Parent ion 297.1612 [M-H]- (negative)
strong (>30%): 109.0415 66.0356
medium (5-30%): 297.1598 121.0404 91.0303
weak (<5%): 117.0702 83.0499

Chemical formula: C18H22N2O2. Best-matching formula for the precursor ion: C18H21N2O2-. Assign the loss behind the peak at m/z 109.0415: C13H16O. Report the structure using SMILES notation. Cc1ccc(C2OCCCC2CNC(=O)c2ccc[nH]2)cc1. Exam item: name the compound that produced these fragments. N-{[2-(4-methylphenyl)oxan-3-yl]methyl}-1H-pyrrole-2-carboxamide. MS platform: Bruker timsTOF Pro 2. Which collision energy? 40 eV. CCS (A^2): 179.7.
